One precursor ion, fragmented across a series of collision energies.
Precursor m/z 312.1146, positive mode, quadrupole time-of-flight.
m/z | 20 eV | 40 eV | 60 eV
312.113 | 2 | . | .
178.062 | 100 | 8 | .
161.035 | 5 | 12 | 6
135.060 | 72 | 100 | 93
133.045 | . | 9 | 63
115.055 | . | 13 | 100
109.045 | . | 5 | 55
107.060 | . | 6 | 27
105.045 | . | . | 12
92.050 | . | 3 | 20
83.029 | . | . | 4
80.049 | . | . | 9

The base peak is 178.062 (C8H8N3O2+) when the collision energy is low and 115.055 (C9H7+) when it is high.
- Adduct: [M+H]+
- Propose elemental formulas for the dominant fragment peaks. 178.062 C8H8N3O2+; 161.035 C8H5N2O2+; 135.060 C9H8F+; 133.045 C9H6F+; 115.055 C9H7+; 109.045 C7H6F+; 107.060 C6H7N2+; 105.045 C6H5N2+
- Identify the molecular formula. C17H14FN3O2
- Annotation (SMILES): O=C(NC1CCc2ccc(F)cc21)c1ccc2[nH]c(=O)[nH]c2c1
